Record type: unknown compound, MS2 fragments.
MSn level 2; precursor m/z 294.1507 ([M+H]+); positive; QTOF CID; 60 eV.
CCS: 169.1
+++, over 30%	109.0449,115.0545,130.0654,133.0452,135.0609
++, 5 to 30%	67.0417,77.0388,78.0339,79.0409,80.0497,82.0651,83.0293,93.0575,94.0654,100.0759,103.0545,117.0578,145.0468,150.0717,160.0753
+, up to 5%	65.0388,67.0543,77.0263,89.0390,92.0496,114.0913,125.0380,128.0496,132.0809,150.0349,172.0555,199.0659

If [M+H]+ is correct, the neutral compound is 294.1507 - 1.0073 = 293.1434 Da.
Neutral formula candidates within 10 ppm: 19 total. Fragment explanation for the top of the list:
C16H20FNO3 +2.4 ppm, 93%
C16H23NO2S -5.2 ppm, 60%
C14H17F2N5 -6.1 ppm, 93%
C19H19NO2 +6.3 ppm, 57%
Fragments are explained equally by C16H20FNO3 and C14H17F2N5; identified formula C16H20FNO3 (+2.4 ppm, RDBE 7).
Assigned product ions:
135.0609 C9H8F+, loss of C7H13NO3
133.0452 C9H6F+, loss of C7H15NO3
130.0654 C9H8N+, loss of C7H13FO3
115.0545 C9H7+, loss of C7H14FNO3
109.0449 C7H6F+, loss of C9H15NO3; fluorobenzyl
103.0545 C8H7+, loss of C8H14FNO3
94.0654 C6H8N+, loss of C10H13FO3
82.0651 C5H8N+, loss of C11H13FO3
78.0339 C5H4N+, loss of C11H17FO3
Structural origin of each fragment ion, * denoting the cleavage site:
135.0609 *CC=Cc1ccccc1F
133.0452 *CC=Cc1ccccc1F
115.0545 *CC=Cc1ccccc1*
103.0545 *C=Cc1ccccc1*
Hence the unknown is COC1CC(CO)N(C(=O)CC=Cc2ccccc2F)C1, corresponding to C16H20FNO3.
